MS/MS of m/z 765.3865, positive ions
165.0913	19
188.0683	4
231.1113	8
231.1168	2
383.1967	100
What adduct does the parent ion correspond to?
[2M+H]+
Monoisotopic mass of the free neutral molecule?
382.1893
So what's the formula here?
C22H26N2O4
Fragment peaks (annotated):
383.1967 C22H27N2O4+; 231.1113 C13H15N2O2+; 165.0913 C10H13O2+
What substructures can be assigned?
amide, lactam, methoxy, benzene ring
Any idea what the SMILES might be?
Cc1cc(OC)c(OC)cc1CN(C)C(=O)c1ccc2c(c1)CCCC(=O)N2
MS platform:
Bruker timsTOF Pro 2
Collision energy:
20 eV
CCS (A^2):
273.3
